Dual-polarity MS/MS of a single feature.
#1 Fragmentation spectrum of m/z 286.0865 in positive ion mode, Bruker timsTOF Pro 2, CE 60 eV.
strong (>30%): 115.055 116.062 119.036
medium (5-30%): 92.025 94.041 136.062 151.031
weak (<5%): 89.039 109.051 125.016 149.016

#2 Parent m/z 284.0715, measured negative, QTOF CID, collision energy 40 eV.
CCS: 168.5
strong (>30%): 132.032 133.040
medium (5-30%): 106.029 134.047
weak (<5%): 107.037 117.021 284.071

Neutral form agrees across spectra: 285.0792 from 286.0865 as [M+H]+, 285.0788 from 284.0715 as [M-H]-.
Q: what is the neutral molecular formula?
C14H12ClN5
Fragmentation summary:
from the [M+H]+ precursor, 151.031 C9H8Cl+; 136.062 C5H6N5+; 119.036 C5H3N4+; 116.062 C9H8+; 115.055 C9H7+
In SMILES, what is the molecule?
Clc1cccc2c1CCC2Nc1ncnc2nc[nH]c12
